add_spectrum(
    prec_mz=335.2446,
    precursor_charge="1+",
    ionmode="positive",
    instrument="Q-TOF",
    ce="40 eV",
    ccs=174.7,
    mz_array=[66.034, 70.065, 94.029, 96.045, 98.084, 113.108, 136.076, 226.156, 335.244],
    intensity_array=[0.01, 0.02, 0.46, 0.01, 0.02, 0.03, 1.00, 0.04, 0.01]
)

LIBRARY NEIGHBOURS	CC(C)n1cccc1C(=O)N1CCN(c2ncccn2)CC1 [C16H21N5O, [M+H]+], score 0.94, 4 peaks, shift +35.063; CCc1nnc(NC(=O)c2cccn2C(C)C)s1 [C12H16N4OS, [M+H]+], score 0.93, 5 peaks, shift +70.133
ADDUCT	[M+H]+
NEUTRAL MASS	334.2369
CANDIDATE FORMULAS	C18H30N4O2 (+1.3 ppm), C15H31FN4O3 (-2.1 ppm), C18H38OS2 (+2.7 ppm), C11H27FN10O (+6.0 ppm), C18H35FO2S (+9.4 ppm); 14 CHNOPSFCl formulas within 10 ppm
FORMULA	C18H30N4O2
FRAGMENTS	226.156 C11H20N3O2+; 136.076 C8H10NO+; 94.029 C5H4NO+
SMILES	CC(C)n1cccc1C(=O)N1CCOC(CN2CCN(C)CC2)C1
